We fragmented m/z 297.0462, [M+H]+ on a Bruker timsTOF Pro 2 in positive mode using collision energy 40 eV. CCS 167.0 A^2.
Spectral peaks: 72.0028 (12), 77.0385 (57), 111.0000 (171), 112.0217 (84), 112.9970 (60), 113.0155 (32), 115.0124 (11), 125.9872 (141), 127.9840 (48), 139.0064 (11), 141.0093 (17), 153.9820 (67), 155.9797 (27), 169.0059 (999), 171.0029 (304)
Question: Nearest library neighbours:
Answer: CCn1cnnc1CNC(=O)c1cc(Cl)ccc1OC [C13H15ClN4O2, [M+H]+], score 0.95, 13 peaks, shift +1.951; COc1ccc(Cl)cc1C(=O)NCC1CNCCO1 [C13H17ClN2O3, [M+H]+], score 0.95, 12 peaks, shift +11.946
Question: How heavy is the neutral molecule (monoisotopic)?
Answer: 296.0386
Question: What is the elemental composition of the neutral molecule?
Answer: C13H13ClN2O2S
Question: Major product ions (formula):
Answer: 169.0059 C8H6ClO2+, 153.9820 C7H3ClO2+, 125.9872 C6H3ClO+, 112.0217 C5H6NS+, 111.0000 C6H4Cl+
Question: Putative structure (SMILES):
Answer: COc1ccc(Cl)cc1C(=O)NCc1nc(C)cs1
